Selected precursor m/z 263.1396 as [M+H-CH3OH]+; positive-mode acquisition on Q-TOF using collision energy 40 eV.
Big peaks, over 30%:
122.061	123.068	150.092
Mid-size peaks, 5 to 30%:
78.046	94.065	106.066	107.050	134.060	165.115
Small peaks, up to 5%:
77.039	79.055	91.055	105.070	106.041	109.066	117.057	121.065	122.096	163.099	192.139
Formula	C15H22N2O4
Smiles	N1(C(=O)c2oc(C)cc2C)CCCC1(COC)C(=O)NC
